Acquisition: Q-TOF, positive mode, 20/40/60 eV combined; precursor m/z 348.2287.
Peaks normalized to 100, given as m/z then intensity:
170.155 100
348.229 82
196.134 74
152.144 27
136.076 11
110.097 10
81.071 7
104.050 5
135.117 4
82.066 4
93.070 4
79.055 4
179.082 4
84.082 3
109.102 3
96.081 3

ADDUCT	[M+H]+
FORMULA	C19H29N3O3
SMILES	COc1ncccc1CCNC(=O)N1CCC(C2CCCCO2)CC1
